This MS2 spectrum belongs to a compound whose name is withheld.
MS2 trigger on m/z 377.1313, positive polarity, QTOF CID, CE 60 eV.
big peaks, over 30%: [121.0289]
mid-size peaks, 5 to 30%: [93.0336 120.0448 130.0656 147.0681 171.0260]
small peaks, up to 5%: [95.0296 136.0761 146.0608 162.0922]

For [M+H]+ the neutral molecule weighs 377.1313 - 1.0073 = 376.1240.
formula_candidates=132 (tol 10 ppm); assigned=C19H18F2N2O4; error=+1.5 ppm; rdbe=11
Peak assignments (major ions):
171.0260 C8H5F2O2+, loss of C11H14N2O2
147.0681 C9H9NO+, loss of C10H10F2NO3
130.0656 C9H8N+, loss of C10H11F2NO4
121.0289 C7H5O2+, loss of C12H14F2N2O2
120.0448 C7H6NO+, loss of C12H13F2NO3
95.0296 C6H4F+, loss of C13H15FN2O4
93.0336 C6H5O+, loss of C13H14F2N2O3
Assign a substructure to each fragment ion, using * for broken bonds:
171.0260 *C(=O)c1ccc(OC(F)F)cc1
147.0681 *CCN(*)c1ccccc1OC
121.0289 *Oc1ccc(C(*)=O)cc1
The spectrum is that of 4-(difluoromethoxy)-N-[1-(2-methoxyphenyl)-2-oxopyrrolidin-3-yl]benzamide, C19H18F2N2O4, SMILES C1CC(NC(=O)c2ccc(OC(F)F)cc2)C(=O)N1c1ccccc1OC.
